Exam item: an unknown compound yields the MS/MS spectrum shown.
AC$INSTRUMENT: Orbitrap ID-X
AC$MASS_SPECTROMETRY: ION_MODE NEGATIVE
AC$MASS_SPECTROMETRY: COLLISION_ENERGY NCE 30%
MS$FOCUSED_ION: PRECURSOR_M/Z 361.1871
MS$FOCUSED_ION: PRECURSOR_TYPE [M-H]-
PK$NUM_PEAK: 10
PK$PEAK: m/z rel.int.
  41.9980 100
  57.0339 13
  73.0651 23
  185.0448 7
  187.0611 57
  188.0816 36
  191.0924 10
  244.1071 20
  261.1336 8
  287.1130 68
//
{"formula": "C18H26N4O4", "smiles": "CC(C)C(=O)Nc1ncccc1C(=O)NC1CN(C(=O)OC(C)(C)C)C1"}
